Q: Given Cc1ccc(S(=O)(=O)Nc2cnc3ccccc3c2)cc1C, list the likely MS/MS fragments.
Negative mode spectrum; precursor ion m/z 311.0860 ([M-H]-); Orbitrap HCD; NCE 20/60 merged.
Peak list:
> 30 %	311.0860
5–30 %	142.0528 143.0606 245.1073
≤ 5 %	121.0651 141.0451 169.0319 247.1229
